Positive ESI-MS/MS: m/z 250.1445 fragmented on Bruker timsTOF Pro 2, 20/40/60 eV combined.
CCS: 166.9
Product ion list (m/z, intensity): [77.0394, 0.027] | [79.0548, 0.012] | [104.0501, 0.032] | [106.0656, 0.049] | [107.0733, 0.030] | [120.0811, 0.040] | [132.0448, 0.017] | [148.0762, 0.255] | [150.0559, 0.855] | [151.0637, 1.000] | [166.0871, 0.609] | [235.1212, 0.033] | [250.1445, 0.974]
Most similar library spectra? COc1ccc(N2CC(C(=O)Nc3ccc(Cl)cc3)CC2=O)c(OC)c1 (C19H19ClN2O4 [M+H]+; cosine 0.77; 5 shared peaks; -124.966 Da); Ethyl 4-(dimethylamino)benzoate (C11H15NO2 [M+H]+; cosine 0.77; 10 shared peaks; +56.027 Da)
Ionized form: [M+H]+
Neutral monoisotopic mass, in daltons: 249.1365
Formula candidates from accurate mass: C11H20FNO4 (-1.7 ppm), C14H19NO3 (+2.9 ppm), C12H21F2NS (+3.8 ppm), C7H16FN7O2 (+9.1 ppm); 8 CHNOPSFCl formulas within 10 ppm
Composition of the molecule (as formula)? C14H19NO3
Number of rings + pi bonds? 6
What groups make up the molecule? ester; aniline nitrogen; benzene ring
Tentative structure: N(C)(C)c1cccc(C(=O)OCC2CCCO2)c1
Chemical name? (oxolan-2-yl)methyl 3-(dimethylamino)benzoate
